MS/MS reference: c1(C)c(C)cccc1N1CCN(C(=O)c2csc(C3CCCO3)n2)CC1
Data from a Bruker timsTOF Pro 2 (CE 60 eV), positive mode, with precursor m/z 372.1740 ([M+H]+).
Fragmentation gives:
(71.0494 : 100)[C4H7O+] (111.9854 : 41)[C4H2NOS+] (132.0810 : 12)[C9H10N+] (133.0889 : 13)[C9H11N+] (148.1131 : 7)[C10H14N+] (181.0433 : 12)[C8H9N2OS+] (182.0276 : 56)[C8H8NO2S+] (251.0856 : 8).
CCS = 194.1
